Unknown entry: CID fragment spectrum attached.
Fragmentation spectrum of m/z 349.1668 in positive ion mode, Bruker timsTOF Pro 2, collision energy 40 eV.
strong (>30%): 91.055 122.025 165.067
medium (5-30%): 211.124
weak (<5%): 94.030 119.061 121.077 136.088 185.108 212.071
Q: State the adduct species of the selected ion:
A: [M+H]+
Q: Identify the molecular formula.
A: C20H20N4O2
Q: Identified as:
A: N-{2-[benzyl(pyridin-2-yl)amino]ethyl}-6-hydroxypyridine-3-carboxamide
Q: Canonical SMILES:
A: n1ccccc1N(CCNC(=O)c1ccc(O)nc1)Cc1ccccc1
